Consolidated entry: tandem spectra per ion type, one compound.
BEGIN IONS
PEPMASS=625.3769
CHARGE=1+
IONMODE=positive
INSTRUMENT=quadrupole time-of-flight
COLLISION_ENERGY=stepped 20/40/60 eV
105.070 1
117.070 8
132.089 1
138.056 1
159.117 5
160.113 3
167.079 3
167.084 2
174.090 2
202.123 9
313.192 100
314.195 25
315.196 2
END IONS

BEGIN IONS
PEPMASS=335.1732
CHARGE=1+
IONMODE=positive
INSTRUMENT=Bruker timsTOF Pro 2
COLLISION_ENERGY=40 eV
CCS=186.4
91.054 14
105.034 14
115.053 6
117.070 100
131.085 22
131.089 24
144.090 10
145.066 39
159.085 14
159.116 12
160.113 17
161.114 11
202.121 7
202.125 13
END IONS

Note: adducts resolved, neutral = 312.1848 from 625.3769 as [2M+H]+, 312.1840 from 335.1732 as [M+Na]+.
Suggest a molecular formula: C19H24N2O2. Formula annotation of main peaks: from the [M+Na]+ precursor, 202.125 C13H16NO+; 160.113 C11H14N+; 117.070 C9H9+; 105.034 C7H5O+; 91.054 C7H7+. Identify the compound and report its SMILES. CC(C)c1cc(C(=O)N2CCC(C)(c3ccccc3)CC2)no1.
